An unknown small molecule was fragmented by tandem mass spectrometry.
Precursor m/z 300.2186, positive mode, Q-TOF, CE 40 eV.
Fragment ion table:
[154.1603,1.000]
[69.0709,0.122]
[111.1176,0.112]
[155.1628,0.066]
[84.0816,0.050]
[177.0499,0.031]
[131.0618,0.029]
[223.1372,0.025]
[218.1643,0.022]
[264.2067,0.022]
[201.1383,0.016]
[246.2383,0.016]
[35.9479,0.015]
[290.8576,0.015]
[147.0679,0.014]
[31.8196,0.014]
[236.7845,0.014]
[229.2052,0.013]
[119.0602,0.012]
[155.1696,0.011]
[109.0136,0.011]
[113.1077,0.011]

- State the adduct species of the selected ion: [M+H]+
- Formula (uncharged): C17H25N5
- Inferred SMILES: C1(CC)CCC(N(C)Cc2nnnn2-c2ccccc2)CC1
- Compound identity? 4-ethyl-N-methyl-N-[(1-phenyl-1H-1,2,3,4-tetrazol-5-yl)methyl]cyclohexan-1-amine
